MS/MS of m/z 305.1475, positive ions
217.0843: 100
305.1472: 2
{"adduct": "[M+H]+", "formula": "C14H19F3N2O2", "precursor_ion": "C14H20F3N2O2+", "smiles": "Cc1cc(CN(C)CC(N)=O)cc(C)c1OCC(F)(F)F", "instrument": "Bruker timsTOF Pro 2", "collision_energy": "20 eV", "ccs": "170.7"}
